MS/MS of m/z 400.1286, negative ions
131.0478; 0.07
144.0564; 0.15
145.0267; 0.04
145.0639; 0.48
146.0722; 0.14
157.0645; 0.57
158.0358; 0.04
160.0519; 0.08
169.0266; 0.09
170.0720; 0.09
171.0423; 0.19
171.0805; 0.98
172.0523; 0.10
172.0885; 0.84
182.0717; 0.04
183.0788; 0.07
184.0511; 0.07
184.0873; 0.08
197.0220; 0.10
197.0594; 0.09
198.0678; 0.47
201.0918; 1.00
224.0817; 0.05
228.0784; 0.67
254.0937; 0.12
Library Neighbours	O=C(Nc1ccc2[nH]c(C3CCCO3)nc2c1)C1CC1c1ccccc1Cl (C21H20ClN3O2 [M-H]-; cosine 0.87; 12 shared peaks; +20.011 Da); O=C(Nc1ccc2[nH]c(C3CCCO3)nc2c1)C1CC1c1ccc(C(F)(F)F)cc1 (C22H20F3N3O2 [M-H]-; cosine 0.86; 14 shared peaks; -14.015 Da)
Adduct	[M-H]-
Neutral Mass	401.1351
Formula	C21H18F3N3O2
Precursor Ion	C21H17F3N3O2-
Fragments	254.0937 C14H12N3O2-; 228.0784 C12H10N3O2-; 198.0678 C11H8N3O-; 197.0220 C10H4F3O-; 172.0885 C10H10N3-; 171.0423 C9H6F3-; 146.0722 C8H8N3-; 144.0564 C8H6N3-
Smiles	O=C(Nc1ccc2[nH]c(C3CCCO3)nc2c1)C1CC1c1cc(F)c(F)c(F)c1
Name	N-[2-(oxolan-2-yl)-1H-1,3-benzodiazol-5-yl]-2-(3,4,5-trifluorophenyl)cyclopropane-1-carboxamide
Instrument	Bruker timsTOF Pro 2
Collision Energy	60 eV
Ccs	195.1
